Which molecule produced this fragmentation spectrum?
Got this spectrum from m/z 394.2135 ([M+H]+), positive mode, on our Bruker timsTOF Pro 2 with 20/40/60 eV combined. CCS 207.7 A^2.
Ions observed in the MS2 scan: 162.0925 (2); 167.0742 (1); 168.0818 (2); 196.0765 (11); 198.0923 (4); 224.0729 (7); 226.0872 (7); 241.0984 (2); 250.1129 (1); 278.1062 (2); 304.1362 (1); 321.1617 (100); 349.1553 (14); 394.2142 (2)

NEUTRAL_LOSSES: C2H7N (dimethylamine or ethylamine) to 349.1553. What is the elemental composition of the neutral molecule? C23H27N3O3. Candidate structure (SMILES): CN(C)C(=O)C1(NC(=O)c2cncc(-c3ccc4c(c3)CCO4)c2)CCCCC1.
